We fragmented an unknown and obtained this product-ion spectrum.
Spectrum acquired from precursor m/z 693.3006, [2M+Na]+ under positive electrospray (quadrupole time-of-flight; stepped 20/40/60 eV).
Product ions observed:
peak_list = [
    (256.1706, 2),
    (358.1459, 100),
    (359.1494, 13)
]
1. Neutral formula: C18H25NO3S
2. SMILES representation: c1(C2CC(C)N(C(=O)CC3(CS(C)(=O)=O)CC3)C2)ccccc1
